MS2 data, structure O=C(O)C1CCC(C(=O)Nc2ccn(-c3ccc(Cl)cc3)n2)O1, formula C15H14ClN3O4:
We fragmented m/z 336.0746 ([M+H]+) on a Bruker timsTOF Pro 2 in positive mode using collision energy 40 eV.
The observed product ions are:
{"data": [[87.045, 23, "C4H7O2+"], [177.022, 18, "C9H6ClN2+"], [194.049, 100, "C9H9ClN3+"], [204.034, 26, "C10H7ClN3+"], [220.028, 33, "C10H7ClN3O+"], [244.064, 38, "C13H11ClN3+"], [262.074, 58, "C13H13ClN3O+"], [272.059, 17, "C14H11ClN3O+"]]}
CCS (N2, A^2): 176.0
